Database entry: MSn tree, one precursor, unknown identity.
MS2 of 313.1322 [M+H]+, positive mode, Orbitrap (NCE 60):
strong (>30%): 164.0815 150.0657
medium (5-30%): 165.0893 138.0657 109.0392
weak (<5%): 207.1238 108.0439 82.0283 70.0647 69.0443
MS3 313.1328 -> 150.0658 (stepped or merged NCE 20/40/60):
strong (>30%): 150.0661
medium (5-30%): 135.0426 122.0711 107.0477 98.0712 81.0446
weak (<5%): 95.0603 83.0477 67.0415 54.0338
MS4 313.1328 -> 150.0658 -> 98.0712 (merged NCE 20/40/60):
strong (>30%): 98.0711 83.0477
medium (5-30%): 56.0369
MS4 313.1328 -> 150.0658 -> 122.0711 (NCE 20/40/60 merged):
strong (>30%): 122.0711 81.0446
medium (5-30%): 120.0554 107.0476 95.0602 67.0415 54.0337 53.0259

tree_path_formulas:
C13H21N4O3S+ -(C6H13NO2S)-> C7H8N3O+ -(C3O)-> C4H8N3+
C13H21N4O3S+ -(C6H13NO2S)-> C7H8N3O+ -(CO)-> C6H8N3+
Q: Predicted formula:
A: C13H20N4O3S
Q: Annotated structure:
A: COc1ccnc(N2CC(CN(C)S(=O)(=O)C3CC3)C2)n1
Q: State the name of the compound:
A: N-{[1-(4-methoxypyrimidin-2-yl)azetidin-3-yl]methyl}-N-methylcyclopropanesulfonamide
